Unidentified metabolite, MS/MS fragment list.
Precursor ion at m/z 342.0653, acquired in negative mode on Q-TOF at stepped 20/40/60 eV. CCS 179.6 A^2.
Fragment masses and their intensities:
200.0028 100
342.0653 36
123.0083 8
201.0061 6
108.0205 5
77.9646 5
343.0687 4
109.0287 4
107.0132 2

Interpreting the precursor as [M-H]- gives M = 342.0653 + 1.0073, i.e. 343.0726 Da.
formula_candidates=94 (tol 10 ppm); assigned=C14H17NO7S; error=0.0 ppm; rdbe=7
Fragment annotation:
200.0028 C7H6NO4S-, loss of C7H10O3
109.0287 C6H5O2-, loss of C8H11NO5S
108.0205 C6H4O2-, loss of C8H12NO5S
77.9646 NO2S-, loss of C14H16O5
Fragment-to-structure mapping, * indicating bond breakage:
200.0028 *NS(=O)(=O)c1cccc2c1OCO2
109.0287 *C(=O)C1(*)CCOCC1
77.9646 *NS(*)(=O)=O
Result: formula C14H17NO7S, SMILES C1CC(CNS(=O)(=O)c2cccc3c2OCO3)(C(=O)O)CCO1
